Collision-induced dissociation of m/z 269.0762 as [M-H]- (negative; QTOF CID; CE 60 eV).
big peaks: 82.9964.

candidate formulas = C10H9F3N6 (-2.2 ppm), C15H14N2OS (+2.9 ppm), C11H14N2O6 (-6.3 ppm), C12H12F2N2O3 (+7.0 ppm), C9H14ClF3N4 (-9.0 ppm); 29 CHNOPSFCl formulas within 10 ppm
formula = C15H14N2OS
fragments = 82.9964 C4H3S-
groups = amide, nitrile, benzene ring, thiophene
smiles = CC(C)(C#N)c1ccc(NC(=O)c2cccs2)cc1
